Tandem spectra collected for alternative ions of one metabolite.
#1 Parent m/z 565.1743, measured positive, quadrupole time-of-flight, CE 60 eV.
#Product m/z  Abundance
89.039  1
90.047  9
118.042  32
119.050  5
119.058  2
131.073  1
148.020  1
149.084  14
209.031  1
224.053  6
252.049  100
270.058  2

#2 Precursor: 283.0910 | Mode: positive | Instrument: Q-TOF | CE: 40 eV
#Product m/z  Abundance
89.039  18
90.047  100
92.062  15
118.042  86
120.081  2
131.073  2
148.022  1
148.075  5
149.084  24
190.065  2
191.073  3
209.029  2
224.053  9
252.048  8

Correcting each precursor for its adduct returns 282.0835 from 565.1743 as [2M+H]+; 282.0837 from 283.0910 as [M+H]+.
- Which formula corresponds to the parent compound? C16H14N2OS
- What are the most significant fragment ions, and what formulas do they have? from the [2M+H]+ precursor, 252.049 C15H10NOS+, 119.050 C8H7O+, 90.047 C7H6+
- Putative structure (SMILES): CNC(=O)c1cccc(CSc2cccc(C#N)c2)c1
